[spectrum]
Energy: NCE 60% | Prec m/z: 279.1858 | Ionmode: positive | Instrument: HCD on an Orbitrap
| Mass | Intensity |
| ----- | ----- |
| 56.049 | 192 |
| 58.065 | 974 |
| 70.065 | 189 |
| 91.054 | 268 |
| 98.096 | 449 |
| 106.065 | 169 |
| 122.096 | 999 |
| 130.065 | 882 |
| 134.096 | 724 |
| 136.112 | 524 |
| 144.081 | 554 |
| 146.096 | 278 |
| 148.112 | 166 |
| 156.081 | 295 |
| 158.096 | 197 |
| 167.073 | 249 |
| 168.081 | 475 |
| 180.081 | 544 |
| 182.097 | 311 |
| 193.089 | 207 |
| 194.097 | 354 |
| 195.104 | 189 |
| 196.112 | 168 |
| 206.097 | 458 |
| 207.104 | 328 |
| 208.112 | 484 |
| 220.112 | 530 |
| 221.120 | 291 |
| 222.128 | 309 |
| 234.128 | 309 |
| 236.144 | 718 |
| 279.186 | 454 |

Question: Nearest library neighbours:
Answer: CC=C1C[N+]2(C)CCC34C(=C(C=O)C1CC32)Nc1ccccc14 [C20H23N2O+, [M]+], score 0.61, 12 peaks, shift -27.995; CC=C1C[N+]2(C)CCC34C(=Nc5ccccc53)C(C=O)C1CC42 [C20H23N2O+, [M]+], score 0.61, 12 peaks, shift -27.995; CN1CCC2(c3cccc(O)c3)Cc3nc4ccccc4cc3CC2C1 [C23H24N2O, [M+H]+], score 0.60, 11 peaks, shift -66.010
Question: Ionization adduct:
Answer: [M+H-H2O]+
Question: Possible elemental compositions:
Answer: C11H26ClFN6 (-0.2 ppm), C19H24N2O (+0.8 ppm), C9H22F2N8O (+2.1 ppm), C11H28N4O3S (+3.0 ppm), C17H29O2P (-4.8 ppm); 6 CHNOPSFCl formulas within 5 ppm
Question: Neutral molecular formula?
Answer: C19H24N2O
Question: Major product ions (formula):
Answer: 236.144 C17H18N+; 134.096 C9H12N+; 130.065 C9H8N+; 122.096 C8H12N+; 58.065 C3H8N+
Question: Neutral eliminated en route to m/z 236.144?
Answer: C2H5N
Question: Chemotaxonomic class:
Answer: Alkaloids and derivatives / Eburnan-type alkaloids
Question: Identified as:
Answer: 14-Isoeburnamine
Question: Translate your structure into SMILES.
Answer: n12c3c(c4ccccc41)CCN1CCCC(CC)(CC2O)C31
